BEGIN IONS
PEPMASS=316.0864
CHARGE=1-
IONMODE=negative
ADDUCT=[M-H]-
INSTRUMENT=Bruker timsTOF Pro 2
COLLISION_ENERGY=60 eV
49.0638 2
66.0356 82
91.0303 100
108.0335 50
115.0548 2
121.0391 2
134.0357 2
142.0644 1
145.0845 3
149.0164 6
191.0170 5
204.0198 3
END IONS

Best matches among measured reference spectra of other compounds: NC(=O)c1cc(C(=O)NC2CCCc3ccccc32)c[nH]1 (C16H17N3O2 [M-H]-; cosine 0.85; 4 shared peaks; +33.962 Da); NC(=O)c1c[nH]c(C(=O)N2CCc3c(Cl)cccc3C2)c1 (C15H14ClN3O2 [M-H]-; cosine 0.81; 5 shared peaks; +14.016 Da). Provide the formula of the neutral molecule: C16H16ClN3O2. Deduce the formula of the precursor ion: C16H15ClN3O2-. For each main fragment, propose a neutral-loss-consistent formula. 149.0164 C9H6Cl-, 91.0303 C5H3N2-, 66.0356 C4H4N-. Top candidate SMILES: NC(=O)c1c[nH]c(C(=O)NCC2(c3cccc(Cl)c3)CC2)c1.
